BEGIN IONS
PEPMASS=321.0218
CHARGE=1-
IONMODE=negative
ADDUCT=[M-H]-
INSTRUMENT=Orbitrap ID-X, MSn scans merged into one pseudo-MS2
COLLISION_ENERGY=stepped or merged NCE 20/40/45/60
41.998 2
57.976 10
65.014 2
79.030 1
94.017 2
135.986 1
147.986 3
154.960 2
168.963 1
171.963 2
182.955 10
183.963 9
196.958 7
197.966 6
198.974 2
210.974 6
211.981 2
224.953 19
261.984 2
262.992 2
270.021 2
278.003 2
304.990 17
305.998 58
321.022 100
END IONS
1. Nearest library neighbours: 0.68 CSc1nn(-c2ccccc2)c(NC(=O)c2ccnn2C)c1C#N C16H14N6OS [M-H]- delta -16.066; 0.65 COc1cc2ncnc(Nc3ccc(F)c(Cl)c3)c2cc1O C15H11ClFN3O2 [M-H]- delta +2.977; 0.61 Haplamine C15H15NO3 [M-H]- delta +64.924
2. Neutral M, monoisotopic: 322.0291
3. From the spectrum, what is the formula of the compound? C13H11ClN4O2S
4. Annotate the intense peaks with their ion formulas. 305.998 C12H7ClN4O2S-, 304.990 C12H6ClN4O2S-, 224.953 C8H2ClN2O2S-
5. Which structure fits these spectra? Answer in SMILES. COc1ccc(Cl)c2sc(NC(=O)c3ccnn3C)nc12
